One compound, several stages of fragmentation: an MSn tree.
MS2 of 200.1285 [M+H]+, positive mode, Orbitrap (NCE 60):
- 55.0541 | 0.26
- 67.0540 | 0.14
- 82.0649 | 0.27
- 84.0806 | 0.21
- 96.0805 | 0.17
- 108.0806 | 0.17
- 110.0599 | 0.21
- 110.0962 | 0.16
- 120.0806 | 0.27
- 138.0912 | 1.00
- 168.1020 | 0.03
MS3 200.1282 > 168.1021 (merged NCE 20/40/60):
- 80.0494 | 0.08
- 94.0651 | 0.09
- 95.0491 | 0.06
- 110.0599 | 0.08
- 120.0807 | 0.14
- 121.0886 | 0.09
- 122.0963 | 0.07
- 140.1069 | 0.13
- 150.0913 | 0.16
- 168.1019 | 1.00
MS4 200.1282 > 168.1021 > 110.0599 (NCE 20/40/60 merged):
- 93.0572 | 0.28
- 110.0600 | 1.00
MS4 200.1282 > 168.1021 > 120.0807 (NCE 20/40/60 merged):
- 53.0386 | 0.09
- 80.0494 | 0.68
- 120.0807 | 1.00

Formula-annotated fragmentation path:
C10H18NO3+ -(CH4O)-> C9H14NO2+ -(C3H6O)-> C6H8NO+
C10H18NO3+ -(CH4O)-> C9H14NO2+ -(CH4O2)-> C8H10N+
1. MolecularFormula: C10H17NO3
2. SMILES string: COCC1(CO)C(=O)C2CCN1CC2
3. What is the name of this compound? 2-(Hydroxymethyl)-2-(methoxymethyl)-1-azabicyclo(2.2.2)octan-3-one
